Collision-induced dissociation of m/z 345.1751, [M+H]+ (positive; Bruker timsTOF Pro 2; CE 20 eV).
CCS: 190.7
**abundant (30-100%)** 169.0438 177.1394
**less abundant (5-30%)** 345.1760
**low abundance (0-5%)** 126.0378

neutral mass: 344.1671
formula: C18H24N4OS
precursor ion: C18H25N4OS+
smiles: Cc1cnc(CCNC(=O)N2CCN(c3ccccc3C)CC2)s1
